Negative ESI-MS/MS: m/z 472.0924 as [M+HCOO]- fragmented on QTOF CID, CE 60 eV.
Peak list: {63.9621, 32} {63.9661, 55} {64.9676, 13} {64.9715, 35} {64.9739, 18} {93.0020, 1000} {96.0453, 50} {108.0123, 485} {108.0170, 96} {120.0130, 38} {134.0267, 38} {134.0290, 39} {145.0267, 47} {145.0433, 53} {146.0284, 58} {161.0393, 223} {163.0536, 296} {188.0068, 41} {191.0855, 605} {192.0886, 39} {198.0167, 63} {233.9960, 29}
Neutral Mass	427.0944
Precursor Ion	C17H22ClF3N3O5S-
Formula	C16H21ClF3N3O3S
Rdbe	6
Groups	sulfonamide, urea, benzene ring, piperidine, trifluoromethyl, aryl chloride
Smiles	CCS(=O)(=O)N1CCC(NC(=O)NCc2ccc(C(F)(F)F)cc2Cl)CC1
Name	1-{[2-chloro-4-(trifluoromethyl)phenyl]methyl}-3-[1-(ethanesulfonyl)piperidin-4-yl]urea
